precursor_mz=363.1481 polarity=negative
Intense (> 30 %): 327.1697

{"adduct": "[M+Cl]-", "neutral_mass": "328.1787", "candidate_formulas": "C19H24N2O3 (0.0 ppm), C11H26ClFN6O2 (-0.9 ppm), C14H27F3N2OS (-2.8 ppm), C12H21FN8O2 (+4.7 ppm); 18 CHNOPSFCl formulas within 5 ppm", "formula": "C19H24N2O3", "name": "labetalol", "smiles": "C(Cc1ccccc1)C(C)NCC(O)c1ccc(O)c(C(N)=O)c1", "instrument": "Orbitrap ID-X", "collision_energy": "15% (normalized)"}
